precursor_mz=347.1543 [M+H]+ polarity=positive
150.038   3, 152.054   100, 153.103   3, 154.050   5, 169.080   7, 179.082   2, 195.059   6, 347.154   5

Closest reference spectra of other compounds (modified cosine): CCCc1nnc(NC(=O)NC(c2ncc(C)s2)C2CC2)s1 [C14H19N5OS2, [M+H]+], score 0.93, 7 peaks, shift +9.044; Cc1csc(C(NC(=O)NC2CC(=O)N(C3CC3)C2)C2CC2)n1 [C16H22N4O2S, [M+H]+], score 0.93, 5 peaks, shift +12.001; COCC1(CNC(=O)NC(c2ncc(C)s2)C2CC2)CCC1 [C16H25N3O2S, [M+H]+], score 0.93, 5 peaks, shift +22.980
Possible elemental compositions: C17H22N4O2S (+2.0 ppm), C15H27N2O3PS (-2.8 ppm), C11H24F2N4O4S (-4.6 ppm); 69 CHNOPSFCl formulas within 10 ppm
Which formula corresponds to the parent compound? C17H22N4O2S
Assign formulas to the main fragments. 195.059 C9H11N2OS+; 169.080 C8H13N2S+; 152.054 C8H10NS+
Canonical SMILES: CCOc1cc(CNC(=O)NC(c2nc(C)cs2)C2CC2)ccn1
Putative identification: 3-[cyclopropyl(4-methyl-1,3-thiazol-2-yl)methyl]-1-[(2-ethoxypyridin-4-yl)methyl]urea
Instrument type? Bruker timsTOF Pro 2
CE: 20 eV
Collision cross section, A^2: 183.0
